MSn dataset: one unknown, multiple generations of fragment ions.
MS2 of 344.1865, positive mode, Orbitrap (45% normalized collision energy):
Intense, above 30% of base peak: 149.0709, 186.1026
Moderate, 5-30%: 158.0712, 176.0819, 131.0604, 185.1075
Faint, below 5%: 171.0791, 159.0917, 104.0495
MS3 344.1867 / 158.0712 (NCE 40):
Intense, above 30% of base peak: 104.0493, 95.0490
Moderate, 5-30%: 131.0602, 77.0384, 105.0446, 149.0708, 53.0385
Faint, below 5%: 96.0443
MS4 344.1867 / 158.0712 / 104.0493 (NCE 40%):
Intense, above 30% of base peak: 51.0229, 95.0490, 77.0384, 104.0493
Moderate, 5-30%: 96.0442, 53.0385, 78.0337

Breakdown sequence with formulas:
C21H22N5+, minus C12H14N2 gives C9H8N3+, minus C2H2N2 gives C7H6N+
How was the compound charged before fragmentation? [M+H]+. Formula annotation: C21H21N5. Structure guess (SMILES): Cc1cc(C)c(C#N)c(N2CC(n3c(C4CC4)nc4ccccc43)C2)n1.
